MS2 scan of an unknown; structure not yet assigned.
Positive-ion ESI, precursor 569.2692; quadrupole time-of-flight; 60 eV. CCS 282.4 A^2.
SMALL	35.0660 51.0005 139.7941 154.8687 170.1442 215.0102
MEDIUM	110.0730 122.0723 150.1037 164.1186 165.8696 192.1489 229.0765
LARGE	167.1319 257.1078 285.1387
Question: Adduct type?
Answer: [2M+H]+
Question: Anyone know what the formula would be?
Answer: C12H20N4O2S
Question: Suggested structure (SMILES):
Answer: C=CCCS(=O)(=O)NCc1nnc(C2CCC2)n1C
